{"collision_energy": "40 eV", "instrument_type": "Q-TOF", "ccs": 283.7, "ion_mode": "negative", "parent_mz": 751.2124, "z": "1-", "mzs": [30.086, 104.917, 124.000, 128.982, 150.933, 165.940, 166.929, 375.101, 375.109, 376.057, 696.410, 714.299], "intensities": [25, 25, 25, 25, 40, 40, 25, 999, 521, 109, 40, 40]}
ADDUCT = [2M-H]-
FORMULA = C18H20N2O5S
RDBE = 10
SMILES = S(=O)(=O)(Nc1ccc(OC(C)C)cc1)c1ccc(N2CCOC2=O)cc1
